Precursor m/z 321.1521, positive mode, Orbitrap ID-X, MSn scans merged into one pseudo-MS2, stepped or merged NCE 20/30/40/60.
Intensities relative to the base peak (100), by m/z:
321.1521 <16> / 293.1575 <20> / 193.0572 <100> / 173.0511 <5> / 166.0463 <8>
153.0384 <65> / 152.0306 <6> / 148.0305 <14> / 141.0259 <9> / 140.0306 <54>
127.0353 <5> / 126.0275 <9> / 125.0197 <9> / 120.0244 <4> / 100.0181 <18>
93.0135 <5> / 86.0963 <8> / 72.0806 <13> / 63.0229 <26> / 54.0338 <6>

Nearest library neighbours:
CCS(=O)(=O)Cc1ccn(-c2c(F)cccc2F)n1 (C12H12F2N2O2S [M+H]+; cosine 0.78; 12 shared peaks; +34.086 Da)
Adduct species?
[M+H]+
Formula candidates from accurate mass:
C16H18F2N4O (-0.1 ppm), C18H24O3S (+0.6 ppm), C16H26F2S2 (+1.3 ppm), C12H25N4O2PS (+3.9 ppm); 19 CHNOPSFCl formulas within 5 ppm
What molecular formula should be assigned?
C16H18F2N4O
Identify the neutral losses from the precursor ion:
CO (carbon monoxide) to 293.1575
Annotated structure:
c1(F)cccc(F)c1-n1ccc(CN2CC(=O)N(C)C(C)C2)n1
